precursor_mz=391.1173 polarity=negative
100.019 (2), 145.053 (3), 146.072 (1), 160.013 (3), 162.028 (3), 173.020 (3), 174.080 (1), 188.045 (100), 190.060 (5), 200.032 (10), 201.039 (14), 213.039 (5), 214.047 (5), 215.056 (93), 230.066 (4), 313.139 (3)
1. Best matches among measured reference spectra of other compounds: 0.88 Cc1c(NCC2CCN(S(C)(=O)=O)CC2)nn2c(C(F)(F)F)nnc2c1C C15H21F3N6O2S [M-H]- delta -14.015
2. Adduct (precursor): [M-H]-
3. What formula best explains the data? C14H19F3N6O2S
4. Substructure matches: sulfonamide; pyrrolidine; trifluoromethyl
5. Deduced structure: Cc1c(NCC2CCCN2S(C)(=O)=O)nn2c(C(F)(F)F)nnc2c1C
6. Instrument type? Bruker timsTOF Pro 2
7. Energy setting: 60 eV
8. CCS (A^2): 183.2
